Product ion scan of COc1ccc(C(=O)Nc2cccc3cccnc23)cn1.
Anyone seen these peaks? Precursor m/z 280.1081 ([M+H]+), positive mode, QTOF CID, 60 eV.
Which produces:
|mz|Abundance|
|---|---|
|93.021|1.00|
|95.013|0.89|
|108.045|0.72|
|136.040|0.54|
|80.049|0.15|
|128.050|0.14|
|81.034|0.13|
|101.039|0.12|
